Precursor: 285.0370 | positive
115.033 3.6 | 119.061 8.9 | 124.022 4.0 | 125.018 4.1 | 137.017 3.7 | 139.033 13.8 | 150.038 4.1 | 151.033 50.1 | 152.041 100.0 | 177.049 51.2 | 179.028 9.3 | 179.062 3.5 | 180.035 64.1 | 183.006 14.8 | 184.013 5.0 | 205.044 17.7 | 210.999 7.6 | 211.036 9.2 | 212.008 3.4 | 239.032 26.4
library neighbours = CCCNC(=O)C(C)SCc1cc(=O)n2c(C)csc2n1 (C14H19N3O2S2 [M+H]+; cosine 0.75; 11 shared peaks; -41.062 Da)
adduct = [M+H]+
neutral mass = 284.0289
formula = C11H12N2O3S2
precursor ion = C11H13N2O3S2+
smiles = S(Cc1cc(=O)n2c(C)csc2n1)C(C)C(=O)O
instrument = Bruker timsTOF Pro 2
collision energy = 40 eV
ccs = 156.7
